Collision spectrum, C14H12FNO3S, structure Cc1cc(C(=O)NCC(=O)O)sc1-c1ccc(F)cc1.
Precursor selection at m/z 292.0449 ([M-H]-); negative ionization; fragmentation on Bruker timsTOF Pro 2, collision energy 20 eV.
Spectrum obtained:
Ion m/z,I,assignment
191.034,1.00,C11H8FS-
205.049,0.09,
221.044,0.04,C12H10FOS-
231.028,0.02,C13H8FOS-
292.045,0.15,C14H11FNO3S-
Ion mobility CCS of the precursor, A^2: 176.5
